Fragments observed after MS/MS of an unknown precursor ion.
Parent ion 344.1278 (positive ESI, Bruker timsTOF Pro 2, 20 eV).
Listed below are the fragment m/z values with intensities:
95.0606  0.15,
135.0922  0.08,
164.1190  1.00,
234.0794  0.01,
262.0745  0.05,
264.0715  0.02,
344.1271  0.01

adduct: [M+H]+
formula: C17H18ClN5O
smiles: c1ccc(-c2noc(CN3CCCC3c3cnn(C)c3)n2)c(Cl)c1
